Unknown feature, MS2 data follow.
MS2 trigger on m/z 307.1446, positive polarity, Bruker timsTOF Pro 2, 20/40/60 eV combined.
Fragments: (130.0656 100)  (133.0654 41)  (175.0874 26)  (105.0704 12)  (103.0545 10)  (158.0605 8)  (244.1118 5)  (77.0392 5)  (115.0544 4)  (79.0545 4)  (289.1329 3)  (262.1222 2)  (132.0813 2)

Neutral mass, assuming [M+H]+: 307.1446 - 1.0073 = 306.1373 Da.
How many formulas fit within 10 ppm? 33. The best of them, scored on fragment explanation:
C19H18N2O2 +1.6 ppm, 100%
C16H19FN2O3 -2.1 ppm, 98%
C12H15FN8O +6.7 ppm, 98%
Top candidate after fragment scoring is C19H18N2O2 at +1.6 ppm with RDBE 12.
Annotated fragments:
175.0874 C10H11N2O+, loss of C9H8O
158.0605 C10H8NO+, loss of C9H11NO
133.0654 C9H9O+, loss of C10H10N2O
130.0656 C9H8N+, loss of C10H11NO2; indolylmethyl (quinolinium)
115.0544 C9H7+, loss of C10H12N2O2
105.0704 C8H9+, loss of C11H10N2O2
103.0545 C8H7+, loss of C11H12N2O2
79.0545 C6H7+, loss of C13H12N2O2
77.0392 C6H5+, loss of C13H14N2O2; phenyl
Assign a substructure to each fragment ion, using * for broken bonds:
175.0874 *NC(=O)Cc1c[nH]c2ccccc12
158.0605 *C(=O)Cc1c[nH]c2ccccc12
133.0654 *C1c2ccccc2CC1O
130.0656 *Cc1c[nH]c2ccccc12
Which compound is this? N-[(1R,2S)-2-hydroxy-2,3-dihydro-1H-inden-1-yl]-2-(1H-indol-3-yl)acetamide, C19H18N2O2, SMILES C(=O)(Cc1c[nH]c2ccccc12)NC1c2ccccc2CC1O.
